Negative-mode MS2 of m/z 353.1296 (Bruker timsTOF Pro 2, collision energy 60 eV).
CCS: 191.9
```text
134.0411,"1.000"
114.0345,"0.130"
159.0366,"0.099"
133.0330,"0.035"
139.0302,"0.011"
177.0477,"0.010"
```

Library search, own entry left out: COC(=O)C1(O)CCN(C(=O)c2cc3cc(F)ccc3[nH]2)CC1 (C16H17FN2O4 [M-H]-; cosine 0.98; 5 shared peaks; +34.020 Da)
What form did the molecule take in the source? [M-H]-
Mass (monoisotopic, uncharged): 354.1380
Assigned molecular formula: C20H19FN2O3
Substructures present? ester, amide, methoxy, benzene ring, indole, aryl fluoride
Putative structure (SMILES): COC(=O)CC(NC(=O)c1cc2cc(F)ccc2[nH]1)c1ccc(C)cc1
